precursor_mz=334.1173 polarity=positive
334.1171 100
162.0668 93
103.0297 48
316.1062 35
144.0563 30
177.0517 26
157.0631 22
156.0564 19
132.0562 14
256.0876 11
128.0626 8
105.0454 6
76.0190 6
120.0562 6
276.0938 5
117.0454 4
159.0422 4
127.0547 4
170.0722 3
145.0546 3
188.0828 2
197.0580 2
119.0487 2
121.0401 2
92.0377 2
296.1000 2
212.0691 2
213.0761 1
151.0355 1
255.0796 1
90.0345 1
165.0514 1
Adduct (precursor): [M+H]+
Monoisotopic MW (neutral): 333.1089
Possible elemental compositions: C13H16N7O2P (-0.9 ppm), C17H14F3N3O (+3.4 ppm), C8H21Cl2N7O3 (+5.2 ppm); 67 CHNOPSFCl formulas within 10 ppm
Based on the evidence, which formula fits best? C17H14F3N3O
Compound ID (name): 2-{4-hydroxy-2-[3-(trifluoromethyl)phenyl]pyrrolidin-1-yl}pyridine-4-carbonitrile
Q: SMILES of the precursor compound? N#Cc1ccnc(N2CC(O)CC2c2cccc(C(F)(F)F)c2)c1
Which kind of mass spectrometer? Bruker timsTOF Pro 2
Which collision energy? 20/40/60 eV combined
Collision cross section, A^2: 175.7
